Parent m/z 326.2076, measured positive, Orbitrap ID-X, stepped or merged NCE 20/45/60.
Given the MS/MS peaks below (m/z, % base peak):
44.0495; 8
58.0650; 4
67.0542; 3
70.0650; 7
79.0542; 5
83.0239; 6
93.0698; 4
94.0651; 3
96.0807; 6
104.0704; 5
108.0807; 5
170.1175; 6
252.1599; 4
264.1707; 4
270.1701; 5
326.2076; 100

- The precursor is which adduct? [M+H]+
- Best-fit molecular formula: C16H27N3O4
- Write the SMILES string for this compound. Cc1noc(C2CCCOC2C2CCN(CC(O)CO)CC2)n1
